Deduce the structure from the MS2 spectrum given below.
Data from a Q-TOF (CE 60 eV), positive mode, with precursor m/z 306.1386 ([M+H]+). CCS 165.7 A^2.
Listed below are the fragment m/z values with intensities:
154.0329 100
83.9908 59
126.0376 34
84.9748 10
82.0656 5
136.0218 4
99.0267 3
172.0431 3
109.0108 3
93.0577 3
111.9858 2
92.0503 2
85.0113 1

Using [M+H]+, the arithmetic 306.1386 - 1.0073 gives 305.1313 Da for M.
Within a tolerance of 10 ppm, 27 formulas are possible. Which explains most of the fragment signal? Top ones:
C14H19N5OS +1.0 ppm, 100%
C11H20FN5O2S -2.8 ppm, 100%
C12H24N3O2PS -4.5 ppm, 100%
C13H24ClN3OS -5.0 ppm, 98%
C13H23NO5S +5.3 ppm, 98%
Tied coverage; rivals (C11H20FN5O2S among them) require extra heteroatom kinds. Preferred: C14H19N5OS, +1.0 ppm, RDBE 8.
The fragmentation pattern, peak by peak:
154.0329 C7H8NOS+, loss of C7H12N4
136.0218 C7H6NS+, loss of C7H14N4O
126.0376 C6H8NS+, loss of C8H12N4O
109.0108 C6H5S+, loss of C8H15N5O
83.9908 C3H2NS+, loss of C11H18N4O
82.0656 C5H8N+, loss of C9H12N4OS
Portions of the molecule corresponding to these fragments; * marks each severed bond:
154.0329 *C(=O)c1csc(C(C)C)n1
126.0376 *c1csc(C(C)C)n1
83.9908 *c1csc(*)n1
82.0656 *C1CCN(*)CC1
The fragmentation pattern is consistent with CC(C)c1nc(C(=O)N2CCC(n3ccnn3)CC2)cs1, formula C14H19N5OS.
